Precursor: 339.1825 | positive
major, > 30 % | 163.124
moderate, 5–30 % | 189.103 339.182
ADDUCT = [M+H]+
FORMULA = C19H22N4O2
PRECURSOR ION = C19H23N4O2+
FRAGMENTS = 189.103 C11H13N2O+; 163.124 C10H15N2+
SMILES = Cc1cccc(C2CCCN2C(=O)NCc2ccc(C(N)=O)cc2)n1
NAME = N-[(4-carbamoylphenyl)methyl]-2-(6-methylpyridin-2-yl)pyrrolidine-1-carboxamide
INSTRUMENT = Bruker timsTOF Pro 2
COLLISION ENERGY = 20 eV
CCS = 177.9
